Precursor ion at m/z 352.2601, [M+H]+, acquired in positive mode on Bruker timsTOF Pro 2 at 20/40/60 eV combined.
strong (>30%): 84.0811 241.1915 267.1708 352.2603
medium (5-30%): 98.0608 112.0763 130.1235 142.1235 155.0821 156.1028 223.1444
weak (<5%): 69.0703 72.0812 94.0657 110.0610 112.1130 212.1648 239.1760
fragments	267.1708 C14H23N2O3+, 241.1915 C13H25N2O2+, 223.1444 C12H19N2O2+, 130.1235 C7H16NO+, 84.0811 C5H10N+
formula	C19H33N3O3
rdbe	5
smiles	CC1COC(C)(C)CN1C(=O)C1CCCN(C(=O)NC2CCCC2)C1
